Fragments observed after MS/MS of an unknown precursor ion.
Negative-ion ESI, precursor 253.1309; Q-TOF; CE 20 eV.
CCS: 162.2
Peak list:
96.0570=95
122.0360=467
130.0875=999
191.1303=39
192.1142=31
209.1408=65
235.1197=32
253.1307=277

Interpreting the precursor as [M-H]- gives M = 253.1309 + 1.0073, i.e. 254.1382 Da.
Considering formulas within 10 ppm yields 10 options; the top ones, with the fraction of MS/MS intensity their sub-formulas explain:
C11H18N4O3 +1.1 ppm, 100%
C8H19FN4O4 -3.4 ppm, 58%
C9H23N2O4P -5.4 ppm, 58%
C10H23ClN2O3 -6.1 ppm, 58%
Best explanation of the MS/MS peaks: C11H18N4O3 (+1.1 ppm, RDBE 5).
Major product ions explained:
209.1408 C10H17N4O-, loss of carbon dioxide (CO2)
191.1303 C10H15N4-, loss of CH2O3
130.0875 C6H12NO2-, loss of C5H5N3O
122.0360 C5H4N3O-, loss of C6H13NO2
96.0570 C4H6N3-, loss of C7H11NO3
Assign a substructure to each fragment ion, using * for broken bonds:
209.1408 *C(CCCC)NC(=O)Cc1nc(C)n[nH]1
130.0875 *NC(CCCC)C(=O)O
122.0360 *C(=O)Cc1nc(C)n[nH]1
96.0570 *Cc1nc(C)n[nH]1
The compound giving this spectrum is 2-[2-(3-methyl-1H-1,2,4-triazol-5-yl)acetamido]hexanoic acid, C11H18N4O3, SMILES OC(=O)C(CCCC)NC(=O)Cc1nc(C)n[nH]1.
